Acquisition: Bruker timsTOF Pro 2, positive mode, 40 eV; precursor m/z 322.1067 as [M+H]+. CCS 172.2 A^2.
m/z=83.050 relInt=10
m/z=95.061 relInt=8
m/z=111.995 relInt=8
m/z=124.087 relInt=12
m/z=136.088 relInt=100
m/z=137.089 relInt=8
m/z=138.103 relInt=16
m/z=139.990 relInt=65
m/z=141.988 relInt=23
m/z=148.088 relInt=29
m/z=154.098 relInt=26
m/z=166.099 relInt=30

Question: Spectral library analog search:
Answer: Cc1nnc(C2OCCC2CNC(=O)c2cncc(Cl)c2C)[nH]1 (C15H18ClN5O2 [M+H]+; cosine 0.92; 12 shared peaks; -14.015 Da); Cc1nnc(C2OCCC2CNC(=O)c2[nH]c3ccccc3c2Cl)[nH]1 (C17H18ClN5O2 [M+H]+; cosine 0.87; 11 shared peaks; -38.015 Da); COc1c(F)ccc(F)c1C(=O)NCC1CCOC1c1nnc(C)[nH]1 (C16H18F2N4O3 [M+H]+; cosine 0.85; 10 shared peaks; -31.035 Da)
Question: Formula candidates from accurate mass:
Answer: C14H16ClN5O2 (+0.5 ppm), C9H16ClF4N5O (+4.6 ppm), C11H16FN3O7 (+6.8 ppm), C15H19N3OS2 (+7.7 ppm), C11H19F4NO3S (-8.6 ppm); 63 CHNOPSFCl formulas within 10 ppm
Question: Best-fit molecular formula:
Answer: C14H16ClN5O2
Question: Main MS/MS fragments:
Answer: 154.098 C7H12N3O+, 148.088 C8H10N3+, 139.990 C6H3ClNO+, 138.103 C7H12N3+, 136.088 C7H10N3+, 124.087 C6H10N3+, 95.061 C5H7N2+, 83.050 C5H7O+
Question: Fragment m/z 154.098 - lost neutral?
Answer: C7H5ClN2O
Question: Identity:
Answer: 3-chloro-N-{[(2S,3S)-2-(5-methyl-4H-1,2,4-triazol-3-yl)oxolan-3-yl]methyl}pyridine-4-carboxamide
Question: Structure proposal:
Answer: Cc1nnc(C2OCCC2CNC(=O)c2ccncc2Cl)[nH]1
